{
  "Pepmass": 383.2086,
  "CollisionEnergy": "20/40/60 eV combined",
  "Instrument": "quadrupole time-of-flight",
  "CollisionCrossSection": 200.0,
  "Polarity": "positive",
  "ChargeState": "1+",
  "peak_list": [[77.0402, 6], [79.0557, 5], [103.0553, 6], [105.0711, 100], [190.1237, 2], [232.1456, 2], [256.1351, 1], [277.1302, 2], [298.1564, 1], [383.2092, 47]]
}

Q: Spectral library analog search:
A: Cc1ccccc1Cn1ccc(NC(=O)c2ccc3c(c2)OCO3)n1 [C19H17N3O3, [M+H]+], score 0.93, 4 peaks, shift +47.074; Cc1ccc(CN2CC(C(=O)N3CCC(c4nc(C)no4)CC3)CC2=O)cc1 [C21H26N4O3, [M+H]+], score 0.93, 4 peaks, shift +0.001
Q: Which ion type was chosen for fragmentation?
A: [M+H]+
Q: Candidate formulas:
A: C12H28FN8O3P (+1.9 ppm), C21H26N4O3 (+2.2 ppm), C17H34O7S (-3.1 ppm), C16H32F2N4S2 (-6.1 ppm); 62 CHNOPSFCl formulas within 10 ppm
Q: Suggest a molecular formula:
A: C21H26N4O3
Q: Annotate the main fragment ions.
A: 105.0711 C8H9+; 103.0553 C8H7+; 77.0402 C6H5+
Q: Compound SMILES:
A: Cc1ccccc1CN1CCOC(c2noc(C(C)c3c(C)noc3C)n2)C1
